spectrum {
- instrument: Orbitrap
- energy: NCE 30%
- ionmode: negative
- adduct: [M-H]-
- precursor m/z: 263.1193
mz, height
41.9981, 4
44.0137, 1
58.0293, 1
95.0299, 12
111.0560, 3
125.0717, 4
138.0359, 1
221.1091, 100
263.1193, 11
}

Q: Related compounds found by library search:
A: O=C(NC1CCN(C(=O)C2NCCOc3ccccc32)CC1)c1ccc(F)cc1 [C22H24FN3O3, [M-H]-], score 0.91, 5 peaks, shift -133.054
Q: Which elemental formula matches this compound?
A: C14H17FN2O2
Q: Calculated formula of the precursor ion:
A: C14H16FN2O2-
Q: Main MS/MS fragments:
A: 221.1091 C12H14FN2O-; 125.0717 C6H9N2O-; 95.0299 C6H4F-; 41.9981 CNO-
Q: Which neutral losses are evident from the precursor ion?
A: C2H2O (ketene) to 221.1091
Q: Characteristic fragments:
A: 41.9981 = cyanate
Q: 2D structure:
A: CC(=O)N1CCC(NC(=O)c2ccc(F)cc2)CC1
